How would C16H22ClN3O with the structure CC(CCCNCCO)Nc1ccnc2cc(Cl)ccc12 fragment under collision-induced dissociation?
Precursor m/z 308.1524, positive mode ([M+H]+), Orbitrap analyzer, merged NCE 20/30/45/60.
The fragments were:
peakList = [(41.0386, 3), (44.0495, 5), (56.0494, 11), (62.0600, 3), (69.0698, 22), (74.0599, 25), (112.1121, 7), (130.1227, 47), (179.0372, 49), (191.0372, 7), (247.0999, 22), (308.1526, 100)]
